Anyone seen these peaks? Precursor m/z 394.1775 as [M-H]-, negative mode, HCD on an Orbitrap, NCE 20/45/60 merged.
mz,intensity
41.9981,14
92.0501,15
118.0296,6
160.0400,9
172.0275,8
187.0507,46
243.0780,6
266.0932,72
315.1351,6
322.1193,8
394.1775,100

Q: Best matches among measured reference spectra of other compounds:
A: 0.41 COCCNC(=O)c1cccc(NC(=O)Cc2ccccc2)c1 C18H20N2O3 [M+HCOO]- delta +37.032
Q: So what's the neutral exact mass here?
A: 395.1845
Q: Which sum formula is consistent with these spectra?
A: C22H25N3O4
Q: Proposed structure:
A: CCOC1CC(NC(=O)c2cccc(NC(=O)c3cccnc3)c2)C12CCCO2
